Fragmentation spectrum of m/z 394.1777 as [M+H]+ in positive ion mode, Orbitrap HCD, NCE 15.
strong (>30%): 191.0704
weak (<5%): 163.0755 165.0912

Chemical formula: C22H23N3O4
What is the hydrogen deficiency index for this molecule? 13
Molecular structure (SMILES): C=CCOc1cc(OC)ccc1C(=O)NC(C)c1nc(Cc2ccccc2)no1
